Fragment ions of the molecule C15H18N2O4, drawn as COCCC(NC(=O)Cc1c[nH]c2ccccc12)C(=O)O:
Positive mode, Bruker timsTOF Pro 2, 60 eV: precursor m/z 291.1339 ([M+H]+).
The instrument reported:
77.0387 16 C6H5+
103.0545 25
128.0495 7 C9H6N+
130.0655 100 C9H8N+
167.0738 2
CCS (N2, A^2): 165.0
